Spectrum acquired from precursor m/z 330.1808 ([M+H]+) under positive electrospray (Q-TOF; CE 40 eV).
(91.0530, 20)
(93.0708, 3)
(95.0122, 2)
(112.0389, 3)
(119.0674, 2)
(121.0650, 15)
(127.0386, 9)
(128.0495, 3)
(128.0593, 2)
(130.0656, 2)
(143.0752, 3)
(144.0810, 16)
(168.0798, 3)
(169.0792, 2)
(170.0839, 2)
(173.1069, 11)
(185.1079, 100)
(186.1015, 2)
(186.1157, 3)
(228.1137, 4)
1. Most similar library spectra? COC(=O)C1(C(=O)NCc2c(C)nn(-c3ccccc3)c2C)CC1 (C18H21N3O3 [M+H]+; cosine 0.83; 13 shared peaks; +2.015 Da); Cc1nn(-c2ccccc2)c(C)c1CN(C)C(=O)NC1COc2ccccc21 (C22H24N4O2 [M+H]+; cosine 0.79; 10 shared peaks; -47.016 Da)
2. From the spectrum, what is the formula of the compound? C18H23N3O3
3. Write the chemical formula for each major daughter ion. 121.0650 C8H9O+
4. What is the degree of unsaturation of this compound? 9
5. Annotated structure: COc1ccccc1COC1CCN(C(=O)c2cn[nH]c2C)CC1
